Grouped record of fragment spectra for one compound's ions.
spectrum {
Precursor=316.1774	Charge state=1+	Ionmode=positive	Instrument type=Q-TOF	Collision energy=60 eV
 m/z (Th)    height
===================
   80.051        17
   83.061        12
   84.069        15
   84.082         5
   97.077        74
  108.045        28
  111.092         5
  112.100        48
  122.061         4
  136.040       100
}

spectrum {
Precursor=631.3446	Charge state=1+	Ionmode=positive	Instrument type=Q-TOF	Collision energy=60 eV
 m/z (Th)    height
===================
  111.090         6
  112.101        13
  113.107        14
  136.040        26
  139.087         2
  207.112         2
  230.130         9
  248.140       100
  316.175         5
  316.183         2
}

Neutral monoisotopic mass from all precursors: 315.1701 from 316.1774 as [M+H]+, 315.1687 from 631.3446 as [2M+H]+.
1. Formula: C16H21N5O2
2. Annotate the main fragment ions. from the [M+H]+ precursor, 136.040 C7H6NO2+, 112.100 C6H12N2+, 108.045 C6H6NO+, 97.077 C5H9N2+, 80.051 C5H6N+
3. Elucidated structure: CCN1CCN(C(=O)c2ccc(C)[nH]c2=O)CC1c1ncc[nH]1
